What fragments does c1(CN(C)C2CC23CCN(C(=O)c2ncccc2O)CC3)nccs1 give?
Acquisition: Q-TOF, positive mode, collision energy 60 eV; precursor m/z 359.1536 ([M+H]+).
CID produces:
S [>30%]:
91.055 [C7H7+]; 94.029 [C5H4NO+]; 98.006 [C4H4NS+]; 108.081 [C7H10N+]; 110.097 [C7H12N+]; 124.113 [C8H14N+]; 153.139 [C9H17N2+]
M [5-30%]:
93.070 [C7H9+]
CCS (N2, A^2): 178.3
